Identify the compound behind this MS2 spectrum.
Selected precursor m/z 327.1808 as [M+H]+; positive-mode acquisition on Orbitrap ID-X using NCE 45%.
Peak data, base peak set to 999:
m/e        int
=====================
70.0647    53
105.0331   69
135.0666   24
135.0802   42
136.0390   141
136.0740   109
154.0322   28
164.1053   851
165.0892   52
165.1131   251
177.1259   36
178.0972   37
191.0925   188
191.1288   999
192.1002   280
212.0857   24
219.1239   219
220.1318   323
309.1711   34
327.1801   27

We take [M+H]+, so the intact neutral weighs 327.1808 - 1.0073 = 326.1735 Da.
Accurate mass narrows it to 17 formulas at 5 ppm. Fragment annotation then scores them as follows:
C13H23ClN8 +0.3 ppm, 92%
C18H22N4O2 -2.3 ppm, 99%
C11H19FN10O +2.4 ppm, 94%
C9H24FN8O2P -2.6 ppm, 84%
Note: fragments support C18H22N4O2 best. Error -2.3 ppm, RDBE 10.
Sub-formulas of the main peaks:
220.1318 C11H16N4O+, loss of C7H7O
219.1239 C11H15N4O+, loss of C7H8O
192.1002 C9H12N4O+, loss of C9H11O
191.1288 C10H15N4+, loss of C8H8O2
191.0925 C9H11N4O+, loss of C9H12O
165.1131 C8H13N4+, loss of C10H10O2
165.0892 C8H11N3O+, loss of C10H12NO
164.1053 C8H12N4+, loss of C10H11O2
70.0647 C4H8N+, loss of C14H15N3O2
Fragment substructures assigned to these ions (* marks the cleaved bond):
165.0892 *C(*)CNc1oc(CC)nc1C#N
The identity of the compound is CCc1nc(C#N)c(NCC(c2ccccc2)N2CCOCC2)o1, formula C18H22N4O2.
